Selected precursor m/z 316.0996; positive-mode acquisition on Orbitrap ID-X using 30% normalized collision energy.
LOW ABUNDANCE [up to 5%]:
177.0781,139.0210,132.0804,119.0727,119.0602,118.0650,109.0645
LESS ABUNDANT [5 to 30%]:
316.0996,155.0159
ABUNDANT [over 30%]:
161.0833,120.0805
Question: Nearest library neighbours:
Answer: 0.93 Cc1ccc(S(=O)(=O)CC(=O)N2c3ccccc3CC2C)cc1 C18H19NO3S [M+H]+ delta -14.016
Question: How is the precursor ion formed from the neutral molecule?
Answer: [M+H]+
Question: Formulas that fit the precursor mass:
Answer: C17H17NO3S (-1.9 ppm), C12H17F4NO2S (+2.3 ppm), C15H11F2N5O (-2.7 ppm), C10H14FN7O2S (+3.0 ppm), C10H17N7OS2 (-4.1 ppm); 25 CHNOPSFCl formulas within 5 ppm
Question: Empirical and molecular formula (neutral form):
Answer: C17H17NO3S
Question: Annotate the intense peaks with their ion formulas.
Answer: 161.0833 C10H11NO+; 155.0159 C7H7O2S+; 120.0805 C8H10N+
Question: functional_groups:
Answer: amide, sulfone, benzene ring
Question: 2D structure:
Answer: Cc1ccc(S(=O)(=O)CC(=O)N2CCc3ccccc32)cc1
